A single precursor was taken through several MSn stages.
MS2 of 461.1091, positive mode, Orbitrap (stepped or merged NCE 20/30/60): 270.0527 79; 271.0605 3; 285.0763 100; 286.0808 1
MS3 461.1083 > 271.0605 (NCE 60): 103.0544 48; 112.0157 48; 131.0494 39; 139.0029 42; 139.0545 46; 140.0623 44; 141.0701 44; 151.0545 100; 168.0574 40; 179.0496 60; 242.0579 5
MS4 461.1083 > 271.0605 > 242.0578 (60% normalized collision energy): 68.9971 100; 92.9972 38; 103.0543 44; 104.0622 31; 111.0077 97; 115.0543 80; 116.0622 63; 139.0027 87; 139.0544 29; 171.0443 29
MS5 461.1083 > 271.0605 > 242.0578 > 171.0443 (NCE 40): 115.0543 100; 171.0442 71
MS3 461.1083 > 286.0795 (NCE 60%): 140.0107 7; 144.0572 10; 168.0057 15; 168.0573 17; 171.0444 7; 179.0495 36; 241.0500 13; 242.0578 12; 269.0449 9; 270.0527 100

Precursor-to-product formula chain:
C22H21O11+ -(C7H10O6)-> C15H11O5+ -(CHO)-> C14H10O4+
Q: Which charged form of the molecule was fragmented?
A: [M+H]+
Q: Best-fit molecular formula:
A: C22H20O11
Q: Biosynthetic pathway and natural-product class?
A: Shikimates and Phenylpropanoids; Flavonoids; Flavones
Q: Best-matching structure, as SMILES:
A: COc1c(OC2OC(C(=O)O)C(O)C(O)C2O)cc(O)c2c(=O)cc(-c3ccccc3)oc12
Q: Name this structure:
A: Wogonoside
